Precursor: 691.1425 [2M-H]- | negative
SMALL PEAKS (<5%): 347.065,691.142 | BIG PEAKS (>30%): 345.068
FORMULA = C14H19ClN2O4S
RDBE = 6
INSTRUMENT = Bruker timsTOF Pro 2
COLLISION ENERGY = 20 eV
CCS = 246.0
